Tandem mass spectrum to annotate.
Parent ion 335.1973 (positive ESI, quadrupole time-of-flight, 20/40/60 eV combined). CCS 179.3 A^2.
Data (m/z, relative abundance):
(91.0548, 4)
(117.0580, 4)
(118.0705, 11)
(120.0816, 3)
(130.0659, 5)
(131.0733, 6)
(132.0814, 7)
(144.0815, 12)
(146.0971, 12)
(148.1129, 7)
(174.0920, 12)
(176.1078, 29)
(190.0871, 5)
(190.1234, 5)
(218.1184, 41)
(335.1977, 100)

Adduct [M+H]+ -> M = 335.1973 - 1.0073 = 334.1900 Da
Mass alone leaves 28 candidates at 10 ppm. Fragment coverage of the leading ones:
C18H26N2O4 +2.3 ppm, 93%
C16H23FN6O -5.1 ppm, 90%
C18H27ClN4 -7.2 ppm, 65%
Fragment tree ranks C18H26N2O4 first (+2.3 ppm, RDBE 7).
Diagnostic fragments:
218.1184 C13H16NO2+, loss of C5H11NO2
176.1078 C11H14NO+, loss of C7H13NO3
174.0920 C11H12NO+, loss of C7H15NO3
148.1129 C10H14N+, loss of C8H13NO4
146.0971 C10H12N+, loss of C8H15NO4
144.0815 C10H10N+, loss of C8H17NO4
132.0814 C9H10N+, loss of C9H17NO4
Fragment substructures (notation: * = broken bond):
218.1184 *C(=O)CCc1ccccc1N1CCOCC1
176.1078 *Cc1ccccc1N1CCOCC1
174.0920 *Cc1ccccc1N1CCOCC1
This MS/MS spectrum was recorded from O=C(CCc1ccccc1N1CCOCC1)N1CCOC(CO)C1, which has the formula C18H26N2O4.
